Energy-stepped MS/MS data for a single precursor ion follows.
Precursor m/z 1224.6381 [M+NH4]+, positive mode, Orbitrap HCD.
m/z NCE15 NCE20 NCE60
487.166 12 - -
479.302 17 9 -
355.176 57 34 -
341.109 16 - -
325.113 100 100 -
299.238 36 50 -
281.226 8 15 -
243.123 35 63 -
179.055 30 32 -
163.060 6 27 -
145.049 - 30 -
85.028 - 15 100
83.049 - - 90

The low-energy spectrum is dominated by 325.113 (C12H21O10+), the high-energy spectrum by 85.028 (C4H5O2+).
1. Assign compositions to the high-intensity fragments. 487.166 C18H31O15+, 479.302 C27H43O7+, 355.176 C18H27O7+, 341.109 C12H21O11+, 325.113 C12H21O10+, 243.123 C12H19O5+, 179.055 C6H11O6+, 163.060 C6H11O5+
2. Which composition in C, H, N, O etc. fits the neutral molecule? C58H94O26
3. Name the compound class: Lipids and lipid-like molecules > Steroids and steroid derivatives > Steroidal glycosides
4. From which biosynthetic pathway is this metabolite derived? Terpenoids; Steroids; Pregnane steroids
5. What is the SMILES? CC=C(C)C(=O)OC1C(C)OC(OC2C(C)OC(OC3CCC4(C)C(=CCC5C4CCC4(C)C(C(C)OC6OC(COC7OC(COC8OC(CO)C(O)C(O)C8O)C(O)C(O)C7O)C(O)C(O)C6O)CCC54O)C3)CC2OC)C(O)C1OC
6. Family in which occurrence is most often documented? Apocynaceae
